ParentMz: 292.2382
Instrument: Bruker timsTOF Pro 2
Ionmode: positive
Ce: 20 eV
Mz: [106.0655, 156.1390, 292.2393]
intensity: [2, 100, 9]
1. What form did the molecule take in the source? [M+H]+
2. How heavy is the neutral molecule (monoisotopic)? 291.2311
3. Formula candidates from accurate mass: C17H29N3O (-0.5 ppm), C15H34NO2P (-6.2 ppm), C16H34ClNO (-6.8 ppm); 5 CHNOPSFCl formulas within 10 ppm
4. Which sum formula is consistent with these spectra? C17H29N3O
5. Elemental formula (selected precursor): C17H30N3O+
6. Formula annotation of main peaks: 156.1390 C9H18NO+
7. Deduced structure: c1ccc(C(C)N(C)CC2CCN(CC(C)O)CC2)cn1
8. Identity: 1-[4-({methyl[1-(pyridin-3-yl)ethyl]amino}methyl)piperidin-1-yl]propan-2-ol
